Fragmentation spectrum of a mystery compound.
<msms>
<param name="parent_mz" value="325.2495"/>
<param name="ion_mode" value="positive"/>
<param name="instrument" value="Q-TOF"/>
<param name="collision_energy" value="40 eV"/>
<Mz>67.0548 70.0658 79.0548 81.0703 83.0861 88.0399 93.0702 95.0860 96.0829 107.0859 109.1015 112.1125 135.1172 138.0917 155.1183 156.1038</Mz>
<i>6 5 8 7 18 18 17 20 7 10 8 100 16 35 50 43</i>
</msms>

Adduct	[M+H]+
Formula	C18H32N2O3
Groups	alcohol; urea
Smiles	CC1(O)CCCN(C(=O)NC2CCOC3(CCCCC3)C2)CC1
Name	4-hydroxy-4-methyl-N-{1-oxaspiro[5.5]undecan-4-yl}azepane-1-carboxamide
